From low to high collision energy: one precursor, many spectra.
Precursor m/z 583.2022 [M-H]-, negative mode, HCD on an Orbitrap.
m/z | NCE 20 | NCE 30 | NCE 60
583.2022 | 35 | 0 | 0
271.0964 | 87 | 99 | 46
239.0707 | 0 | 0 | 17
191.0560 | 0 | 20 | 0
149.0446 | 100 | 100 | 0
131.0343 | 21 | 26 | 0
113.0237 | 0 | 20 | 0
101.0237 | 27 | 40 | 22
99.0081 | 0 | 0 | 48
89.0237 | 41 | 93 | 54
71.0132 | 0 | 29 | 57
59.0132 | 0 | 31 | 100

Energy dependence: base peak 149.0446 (C5H9O5-) at low CE -> 59.0132 (C2H3O2-) at high CE.
1. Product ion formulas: 271.0964 C16H15O4-, 239.0707 C15H11O3-, 191.0560 C7H11O6-, 149.0446 C5H9O5-, 131.0343 C5H7O4-, 113.0237 C5H5O3-, 101.0237 C4H5O3-, 99.0081 C4H3O3-
2. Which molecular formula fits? C27H36O14
3. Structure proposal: COc1c2c(cc3oc(C)cc(=O)c13)OC(C(C)(C)OC1OC(COC3OCC(O)(CO)C3O)C(O)C(O)C1O)C2
